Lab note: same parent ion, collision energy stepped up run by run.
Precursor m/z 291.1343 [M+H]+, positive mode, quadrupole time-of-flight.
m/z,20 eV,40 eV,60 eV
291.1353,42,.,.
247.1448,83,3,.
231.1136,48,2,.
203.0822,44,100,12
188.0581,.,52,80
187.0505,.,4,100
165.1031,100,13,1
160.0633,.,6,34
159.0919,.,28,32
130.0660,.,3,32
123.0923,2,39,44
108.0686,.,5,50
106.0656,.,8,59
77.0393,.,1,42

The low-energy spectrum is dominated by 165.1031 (C9H13N2O+), the high-energy spectrum by 187.0505 (C10H7N2O2+).
FRAGMENTS: 247.1448 C14H19N2O2+, 231.1136 C13H15N2O2+, 203.0822 C11H11N2O2+, 188.0581 C10H8N2O2+, 187.0505 C10H7N2O2+, 165.1031 C9H13N2O+, 160.0633 C9H8N2O+, 159.0919 C10H11N2+
FORMULA: C15H18N2O4
SMILES: OC(=O)C1(C(=O)Nc2cccc(N(C)C(C)=O)c2)CCC1
